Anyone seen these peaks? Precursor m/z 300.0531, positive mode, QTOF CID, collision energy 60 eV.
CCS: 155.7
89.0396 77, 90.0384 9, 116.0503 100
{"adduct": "[M+H]+", "formula": "C11H8F3N5S", "groups": "nitrile, thioether, benzene ring, trifluoromethyl", "smiles": "N#Cc1ccccc1CSc1nnnn1CC(F)(F)F", "name": "2-({[1-(2,2,2-trifluoroethyl)-1H-1,2,3,4-tetrazol-5-yl]sulfanyl}methyl)benzonitrile"}
